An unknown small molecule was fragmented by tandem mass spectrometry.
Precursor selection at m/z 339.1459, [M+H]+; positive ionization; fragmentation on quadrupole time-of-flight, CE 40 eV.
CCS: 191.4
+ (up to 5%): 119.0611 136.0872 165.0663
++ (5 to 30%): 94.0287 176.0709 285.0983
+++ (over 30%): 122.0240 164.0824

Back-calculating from [M+H]+, 339.1459 - 1.0073 yields a neutral mass of 338.1386 Da.
Note: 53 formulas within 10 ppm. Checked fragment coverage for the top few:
C11H18N10OS +0.1 ppm, 100%
C18H18N4O3 +2.2 ppm, 100%
C16H23N2O4P -2.7 ppm, 100%
C17H23ClN2O3 -3.2 ppm, 100%
C13H19ClN8O +4.7 ppm, 100%
Coverage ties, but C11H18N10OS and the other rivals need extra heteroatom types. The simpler C18H18N4O3 is right (+2.2 ppm; RDBE 12).
Identify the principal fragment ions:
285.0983 C14H13N4O3+, loss of C4H6
176.0709 C10H10NO2+, loss of C8H9N3O
164.0824 C8H10N3O+, loss of C10H9NO2
136.0872 C7H10N3+, loss of C11H9NO3
122.0240 C6H4NO2+, loss of C12H15N3O
94.0287 C5H4NO+, loss of C13H15N3O2
Interpreted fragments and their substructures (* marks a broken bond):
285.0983 *Oc1ccc(C(=O)Nc2cc(-c3ccco3)nn2C)cn1
176.0709 *C(=O)c1ccc(OCC2CC2)nc1
164.0824 *Nc1cc(-c2ccco2)nn1C
122.0240 *Oc1ccc(C(*)=O)cn1
With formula C18H18N4O3, the structure that explains the spectrum is Cn1nc(-c2ccco2)cc1NC(=O)c1ccc(OCC2CC2)nc1.
